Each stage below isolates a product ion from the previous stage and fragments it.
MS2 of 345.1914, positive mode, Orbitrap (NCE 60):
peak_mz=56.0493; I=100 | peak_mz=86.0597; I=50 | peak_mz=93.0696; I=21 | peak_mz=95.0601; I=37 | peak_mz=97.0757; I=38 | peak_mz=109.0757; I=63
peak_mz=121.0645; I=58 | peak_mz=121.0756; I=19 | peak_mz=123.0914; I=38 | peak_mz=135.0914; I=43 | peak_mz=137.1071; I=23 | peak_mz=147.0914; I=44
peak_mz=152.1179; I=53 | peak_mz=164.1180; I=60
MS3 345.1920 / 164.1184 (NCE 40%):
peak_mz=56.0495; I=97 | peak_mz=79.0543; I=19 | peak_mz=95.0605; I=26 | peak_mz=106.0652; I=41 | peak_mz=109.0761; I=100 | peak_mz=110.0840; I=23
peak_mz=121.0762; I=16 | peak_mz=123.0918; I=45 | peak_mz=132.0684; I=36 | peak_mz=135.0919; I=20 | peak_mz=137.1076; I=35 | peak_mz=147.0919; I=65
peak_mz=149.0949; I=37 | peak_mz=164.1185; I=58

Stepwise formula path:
C18H25N4O3+, minus C9H11NO3 gives C9H14N3+
Question: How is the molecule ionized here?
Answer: [M+H]+
Question: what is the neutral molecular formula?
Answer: C18H24N4O3
Question: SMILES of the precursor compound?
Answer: Cn1ncc(C2OCCC2NC(=O)NC(C)c2cccc(O)c2)c1C
